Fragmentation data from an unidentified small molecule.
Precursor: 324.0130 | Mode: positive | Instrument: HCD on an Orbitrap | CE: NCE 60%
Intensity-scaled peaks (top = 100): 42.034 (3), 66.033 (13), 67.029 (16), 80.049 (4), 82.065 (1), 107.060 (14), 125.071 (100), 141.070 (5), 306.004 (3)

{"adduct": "[M+H]+", "neutral_mass": "323.0070", "precursor_ion": "C13H12BrFN3O+", "formula": "C13H11BrFN3O", "smiles": "Cc1cc(C)nc(C(=O)Nc2ccc(Br)cc2F)n1"}
